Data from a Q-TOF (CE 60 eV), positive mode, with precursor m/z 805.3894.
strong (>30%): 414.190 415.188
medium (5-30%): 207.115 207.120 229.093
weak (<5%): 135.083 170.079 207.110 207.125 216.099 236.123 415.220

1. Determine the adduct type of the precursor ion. [2M+Na]+
2. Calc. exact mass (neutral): 391.2008
3. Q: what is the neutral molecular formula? C22H25N5O2
4. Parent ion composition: C44H50N10NaO4+
5. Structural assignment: CCn1ccnc1C1OCCCC1C(=O)Nc1cc(C)nc(-c2ccccc2)n1
